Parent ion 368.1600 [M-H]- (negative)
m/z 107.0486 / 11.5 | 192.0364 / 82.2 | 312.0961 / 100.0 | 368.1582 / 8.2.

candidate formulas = C14H28ClN3O6 (+1.7 ppm), C18H22F3N3O2 (+2.3 ppm), C17H33Cl2NOS (+3.5 ppm), C18H28ClN3OS (+8.4 ppm); 66 CHNOPSFCl formulas within 10 ppm
formula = C18H22F3N3O2
smiles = Cc1ccc(CNC(=O)c2cnn(CC(F)(F)F)c2)c(OC(C)(C)C)c1
instrument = Bruker timsTOF Pro 2
collision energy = stepped 20/40 eV
ccs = 191.8
